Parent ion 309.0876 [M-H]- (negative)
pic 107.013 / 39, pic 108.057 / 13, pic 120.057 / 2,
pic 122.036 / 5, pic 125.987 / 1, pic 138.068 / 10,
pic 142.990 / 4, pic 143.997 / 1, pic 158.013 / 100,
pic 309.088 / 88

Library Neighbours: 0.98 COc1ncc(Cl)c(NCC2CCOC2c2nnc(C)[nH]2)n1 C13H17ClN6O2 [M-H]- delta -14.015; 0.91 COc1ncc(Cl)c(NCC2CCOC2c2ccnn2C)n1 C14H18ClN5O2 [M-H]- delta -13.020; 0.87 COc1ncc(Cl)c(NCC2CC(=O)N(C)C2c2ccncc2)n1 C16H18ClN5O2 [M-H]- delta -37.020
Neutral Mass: 310.0945
Candidate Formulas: C12H15ClN6O2 (+1.2 ppm), C6H15F4N6O2P (+6.0 ppm), C12H20ClFN2O2S (+9.9 ppm); 59 CHNOPSFCl formulas within 10 ppm
Formula: C12H15ClN6O2
Fragments: 158.013 C5H5ClN3O-; 138.068 C6H8N3O-; 122.036 C5H4N3O-; 108.057 C5H6N3-
Smiles: O1CCC(CNc2nc(OC)ncc2Cl)C1c1ncn[nH]1
Instrument: Bruker timsTOF Pro 2
Collision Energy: stepped 20/40/60 eV
Ccs: 169.0
